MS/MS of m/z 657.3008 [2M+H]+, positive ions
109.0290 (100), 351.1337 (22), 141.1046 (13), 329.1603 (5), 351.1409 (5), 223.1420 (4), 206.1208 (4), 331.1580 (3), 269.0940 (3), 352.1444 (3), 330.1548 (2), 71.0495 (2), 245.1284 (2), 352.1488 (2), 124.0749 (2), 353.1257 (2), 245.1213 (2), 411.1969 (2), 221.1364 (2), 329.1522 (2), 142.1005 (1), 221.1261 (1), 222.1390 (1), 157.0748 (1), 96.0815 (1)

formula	C15H24N2O4S
fragments	206.1208 C9H20NO2S+; 109.0290 C6H5O2+
name	N-{[1-(2-methylfuran-3-carbonyl)piperidin-3-yl]methyl}propane-2-sulfonamide
smiles	Cc1occc1C(=O)N1CCCC(CNS(=O)(=O)C(C)C)C1
instrument	Bruker timsTOF Pro 2
collision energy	60 eV
ccs	243.0
